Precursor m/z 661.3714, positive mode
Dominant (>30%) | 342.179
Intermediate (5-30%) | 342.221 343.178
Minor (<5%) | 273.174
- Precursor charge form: [2M+Na]+
- Monoisotopic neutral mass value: 319.1896
- Anyone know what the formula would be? C17H25N3O3
- Major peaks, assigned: 342.179 C17H25N3NaO3+
- Instrument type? Bruker timsTOF Pro 2
- Collision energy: 20/40/60 eV combined
- CCS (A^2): 247.4
